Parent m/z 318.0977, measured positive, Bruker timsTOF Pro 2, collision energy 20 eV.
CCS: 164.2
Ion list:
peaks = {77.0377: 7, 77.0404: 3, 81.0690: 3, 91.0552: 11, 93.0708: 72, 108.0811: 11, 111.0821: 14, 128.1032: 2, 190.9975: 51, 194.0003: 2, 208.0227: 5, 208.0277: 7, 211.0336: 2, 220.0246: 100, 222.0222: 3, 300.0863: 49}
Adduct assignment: [M+H]+. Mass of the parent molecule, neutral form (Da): 317.0897. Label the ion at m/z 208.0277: C7H8F2NO2S+. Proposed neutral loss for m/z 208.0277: C7H10O. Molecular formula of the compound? C14H17F2NO3S. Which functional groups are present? sulfonamide; benzene ring; aryl fluoride. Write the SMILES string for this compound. c1(S(=O)(=O)NCC2CC3CCC2O3)cc(F)c(C)cc1F.
